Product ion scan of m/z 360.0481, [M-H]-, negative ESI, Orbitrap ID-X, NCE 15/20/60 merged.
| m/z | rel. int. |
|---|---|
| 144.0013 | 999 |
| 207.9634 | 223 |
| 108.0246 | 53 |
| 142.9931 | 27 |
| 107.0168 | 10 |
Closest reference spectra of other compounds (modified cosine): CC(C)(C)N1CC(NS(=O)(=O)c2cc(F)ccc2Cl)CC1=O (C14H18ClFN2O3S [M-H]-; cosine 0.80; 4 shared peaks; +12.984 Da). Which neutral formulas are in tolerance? C15H17ClFNO4S (+0.8 ppm), C13H19ClF3NOS2 (+1.4 ppm), C17H16NO4PS (+4.5 ppm); 66 CHNOPSFCl formulas within 5 ppm. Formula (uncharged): C15H17ClFNO4S. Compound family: Benzene and substituted derivatives / Sulfanilides. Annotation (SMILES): CCOC(=O)C1=CCCCC1S(=O)(=O)Nc1ccc(F)cc1Cl.
